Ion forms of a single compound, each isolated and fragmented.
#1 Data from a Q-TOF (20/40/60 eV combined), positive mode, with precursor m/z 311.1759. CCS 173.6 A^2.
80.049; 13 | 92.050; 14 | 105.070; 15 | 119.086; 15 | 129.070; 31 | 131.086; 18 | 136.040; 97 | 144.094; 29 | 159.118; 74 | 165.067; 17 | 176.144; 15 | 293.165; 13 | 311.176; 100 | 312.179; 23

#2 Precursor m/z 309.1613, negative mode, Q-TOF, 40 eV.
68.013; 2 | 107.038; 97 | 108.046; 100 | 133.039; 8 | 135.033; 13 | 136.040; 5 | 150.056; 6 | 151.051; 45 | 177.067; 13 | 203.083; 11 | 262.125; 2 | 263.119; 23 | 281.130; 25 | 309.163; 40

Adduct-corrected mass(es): 310.1686 from 311.1759 as [M+H]+, 310.1686 from 309.1613 as [M-H]-.
What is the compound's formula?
C19H22N2O2
Major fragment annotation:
from the [M+H]+ precursor, 159.118 C12H15+; 144.094 C11H12+; 136.040 C7H6NO2+; 131.086 C10H11+; 129.070 C10H9+
Which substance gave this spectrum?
5-[2-(2,5-dimethylphenyl)pyrrolidine-1-carbonyl]-2-methyl-1,4-dihydropyridin-4-one
Resolved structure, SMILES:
Cc1ccc(C)c(C2CCCN2C(=O)c2c[nH]c(C)cc2=O)c1
